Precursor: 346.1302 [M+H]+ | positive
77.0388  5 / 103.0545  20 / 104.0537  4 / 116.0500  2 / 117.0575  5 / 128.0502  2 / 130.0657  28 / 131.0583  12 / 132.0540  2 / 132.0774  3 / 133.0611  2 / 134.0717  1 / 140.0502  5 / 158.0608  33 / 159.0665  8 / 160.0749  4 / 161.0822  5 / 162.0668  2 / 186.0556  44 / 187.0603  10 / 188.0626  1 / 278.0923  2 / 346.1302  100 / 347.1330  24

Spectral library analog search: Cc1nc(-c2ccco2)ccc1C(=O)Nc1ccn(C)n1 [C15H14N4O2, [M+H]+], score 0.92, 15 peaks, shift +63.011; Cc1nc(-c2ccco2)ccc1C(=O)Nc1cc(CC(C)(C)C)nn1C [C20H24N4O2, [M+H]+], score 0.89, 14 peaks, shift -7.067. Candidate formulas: C19H15N5O2 (+1.0 ppm), C11H25ClN3O5P (+2.6 ppm), C9H21F2N7OS2 (+3.5 ppm), C11H19F4N5OS (-5.0 ppm), C10H18F3N5O5 (-8.9 ppm); 65 CHNOPSFCl formulas within 10 ppm. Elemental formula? C19H15N5O2. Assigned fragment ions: 186.0556 C11H8NO2+; 161.0822 C8H9N4+; 160.0749 C10H10NO+; 158.0608 C10H8NO+; 140.0502 C10H6N+; 130.0657 C9H8N+; 117.0575 C8H7N+; 77.0388 C6H5+. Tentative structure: Cc1nc(-c2ccco2)ccc1C(=O)Nc1ccc(-n2cccn2)nc1. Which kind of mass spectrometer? Bruker timsTOF Pro 2. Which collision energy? stepped 20/40/60 eV. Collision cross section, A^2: 187.8.
